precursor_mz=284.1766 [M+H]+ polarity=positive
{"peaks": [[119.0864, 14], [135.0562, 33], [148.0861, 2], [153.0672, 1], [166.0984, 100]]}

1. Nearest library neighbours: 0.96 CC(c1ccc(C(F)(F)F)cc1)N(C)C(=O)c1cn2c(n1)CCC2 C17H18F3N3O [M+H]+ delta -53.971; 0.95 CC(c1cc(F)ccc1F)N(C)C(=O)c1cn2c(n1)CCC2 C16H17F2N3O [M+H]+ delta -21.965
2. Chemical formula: C17H21N3O
3. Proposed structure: Cc1ccccc1C(C)N(C)C(=O)c1cn2c(n1)CCC2
4. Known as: N-methyl-N-[1-(2-methylphenyl)ethyl]-5H,6H,7H-pyrrolo[1,2-a]imidazole-2-carboxamide
5. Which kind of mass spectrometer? Bruker timsTOF Pro 2
6. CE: 20 eV
